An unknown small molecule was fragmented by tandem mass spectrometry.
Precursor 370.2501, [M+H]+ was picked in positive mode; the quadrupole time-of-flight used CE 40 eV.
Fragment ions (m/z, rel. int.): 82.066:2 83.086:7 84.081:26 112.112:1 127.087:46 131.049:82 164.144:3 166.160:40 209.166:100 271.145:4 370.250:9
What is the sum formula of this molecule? C22H31N3O2
Any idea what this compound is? 3-[(1-benzofuran-2-yl)methyl]-1-(1-cyclohexylpiperidin-4-yl)-3-methylurea
What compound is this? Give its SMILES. CN(Cc1cc2ccccc2o1)C(=O)NC1CCN(C2CCCCC2)CC1
